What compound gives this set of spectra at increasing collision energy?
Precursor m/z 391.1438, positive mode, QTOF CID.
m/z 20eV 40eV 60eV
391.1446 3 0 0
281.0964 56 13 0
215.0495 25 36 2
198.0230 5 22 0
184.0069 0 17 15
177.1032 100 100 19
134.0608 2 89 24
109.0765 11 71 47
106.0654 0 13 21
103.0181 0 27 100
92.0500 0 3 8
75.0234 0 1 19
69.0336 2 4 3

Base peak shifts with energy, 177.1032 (C10H13N2O+) first, then 103.0181 (C7H3O+) at the top of the ramp.
1. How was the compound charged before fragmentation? [M+H]+
2. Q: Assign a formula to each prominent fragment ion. 281.0964 C13H17N2O3S+, 198.0230 C8H8NO3S+, 184.0069 C7H6NO3S+, 177.1032 C10H13N2O+, 134.0608 C8H8NO+, 109.0765 C6H9N2+, 106.0654 C7H8N+, 103.0181 C7H3O+
3. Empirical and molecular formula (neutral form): C18H22N4O4S
4. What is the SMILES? CNC(=O)c1ccc(S(=O)(=O)NC2(c3noc(C4CC4)n3)CCCC2)cc1
